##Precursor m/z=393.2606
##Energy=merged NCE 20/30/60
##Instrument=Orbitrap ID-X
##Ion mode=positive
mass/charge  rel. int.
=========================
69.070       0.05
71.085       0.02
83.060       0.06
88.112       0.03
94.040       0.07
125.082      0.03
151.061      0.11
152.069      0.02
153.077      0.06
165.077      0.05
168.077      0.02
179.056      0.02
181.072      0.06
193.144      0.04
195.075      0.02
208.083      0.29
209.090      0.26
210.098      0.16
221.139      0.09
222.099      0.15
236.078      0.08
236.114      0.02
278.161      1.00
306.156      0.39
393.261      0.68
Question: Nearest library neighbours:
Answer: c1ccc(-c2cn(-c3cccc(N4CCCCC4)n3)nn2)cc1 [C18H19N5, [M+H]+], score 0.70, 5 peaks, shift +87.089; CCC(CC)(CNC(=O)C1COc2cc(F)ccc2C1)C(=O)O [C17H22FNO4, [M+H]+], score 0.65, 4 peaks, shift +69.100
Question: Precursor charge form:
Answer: [M+H]+
Question: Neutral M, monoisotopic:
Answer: 392.2536
Question: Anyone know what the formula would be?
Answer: C19H32N6O3
Question: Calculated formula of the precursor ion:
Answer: C19H33N6O3+
Question: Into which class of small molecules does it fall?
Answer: Purines and purine derivatives
Question: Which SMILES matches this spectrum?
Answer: C(CC(C)C)NC(=O)Cn1c(NCCC(C)C)nc2c1c(=O)n(C)c(=O)n2C
